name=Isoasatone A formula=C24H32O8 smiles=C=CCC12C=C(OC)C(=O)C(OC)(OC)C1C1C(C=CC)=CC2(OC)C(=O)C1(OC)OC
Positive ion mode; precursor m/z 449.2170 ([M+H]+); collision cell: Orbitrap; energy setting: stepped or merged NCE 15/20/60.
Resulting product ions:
| peak | m/e | I |
| ---: | ---: | ---: |
| 1 | 105.070 | 32 |
| 2 | 133.065 | 34 |
| 3 | 148.052 | 30 |
| 4 | 150.067 | 13 |
| 5 | 165.091 | 30 |
| 6 | 191.070 | 17 |
| 7 | 193.086 | 100 |
| 8 | 223.097 | 50 |
| 9 | 235.076 | 12 |
| 10 | 293.118 | 31 |
| 11 | 321.112 | 67 |
| 12 | 325.144 | 29 |
| 13 | 353.138 | 85 |
| 14 | 357.170 | 34 |
| 15 | 385.165 | 43 |
| 16 | 389.196 | 13 |
